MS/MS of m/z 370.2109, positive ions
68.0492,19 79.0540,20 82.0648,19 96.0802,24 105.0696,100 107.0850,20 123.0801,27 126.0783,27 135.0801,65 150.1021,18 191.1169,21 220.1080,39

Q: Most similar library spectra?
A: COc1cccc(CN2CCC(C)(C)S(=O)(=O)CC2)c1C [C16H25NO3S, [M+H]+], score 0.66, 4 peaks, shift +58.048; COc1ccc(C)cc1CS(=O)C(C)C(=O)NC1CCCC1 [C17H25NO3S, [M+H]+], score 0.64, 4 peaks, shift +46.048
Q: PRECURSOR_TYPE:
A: [M+H]+
Q: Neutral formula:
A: C21H27N3O3
Q: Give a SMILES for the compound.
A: Cc1ccc(C)c(OCC(=O)N2CCC3CCC32c2nnc(C(C)C)o2)c1
Q: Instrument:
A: Orbitrap ID-X
Q: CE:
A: 60% (normalized)
